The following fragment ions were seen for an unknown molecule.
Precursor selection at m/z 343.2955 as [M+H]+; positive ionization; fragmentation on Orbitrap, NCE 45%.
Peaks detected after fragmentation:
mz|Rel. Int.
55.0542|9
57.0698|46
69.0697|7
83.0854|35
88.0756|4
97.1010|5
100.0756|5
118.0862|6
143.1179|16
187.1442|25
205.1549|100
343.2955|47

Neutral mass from [M+H]+: 343.2955 - 1.0073 = 342.2882 Da.
One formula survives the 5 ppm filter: C19H38N2O3, -0.1 ppm off, RDBE 2.
Fragment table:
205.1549 C9H21N2O3+, loss of C10H18
187.1442 C9H19N2O2+, loss of C10H20O
143.1179 C7H15N2O+, loss of C12H24O2
83.0854 C6H11+, loss of C13H28N2O3
69.0697 C5H9+, loss of C14H30N2O3
57.0698 C4H9+, loss of C15H30N2O3; butyl cation
55.0542 C4H7+, loss of C15H32N2O3
Formula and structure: C19H38N2O3; CC(C)(C)C1CCC(OCC(O)CN2CCN(CCO)CC2)CC1
